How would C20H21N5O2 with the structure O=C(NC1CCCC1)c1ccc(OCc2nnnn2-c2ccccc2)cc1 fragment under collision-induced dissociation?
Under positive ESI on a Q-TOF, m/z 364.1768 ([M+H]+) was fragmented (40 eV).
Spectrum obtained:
77.039 : 21.9 <C6H5+>
95.050 : 17.9 <C6H7O+>
121.029 : 73.3 <C7H5O2+>
131.061 : 100.0
138.056 : 31.8 <C7H8NO2+>
150.056 : 15.4 <C8H8NO2+>
160.113 : 14.5 <C11H14N+>
Ion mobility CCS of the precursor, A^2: 200.6
